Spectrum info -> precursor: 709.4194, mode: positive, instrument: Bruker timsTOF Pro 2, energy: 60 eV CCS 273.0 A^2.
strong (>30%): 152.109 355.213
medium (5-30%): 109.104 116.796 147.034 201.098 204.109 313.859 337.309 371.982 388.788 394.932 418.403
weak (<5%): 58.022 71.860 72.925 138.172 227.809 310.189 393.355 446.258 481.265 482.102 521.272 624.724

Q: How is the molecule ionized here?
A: [2M+H]+
Q: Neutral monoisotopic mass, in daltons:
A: 354.2056
Q: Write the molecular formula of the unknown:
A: C20H26N4O2
Q: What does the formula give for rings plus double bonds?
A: 10
Q: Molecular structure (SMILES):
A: O=C(CC1CC2CCC(C1)N2)Nc1ccc2[nH]c(C3CCCO3)nc2c1
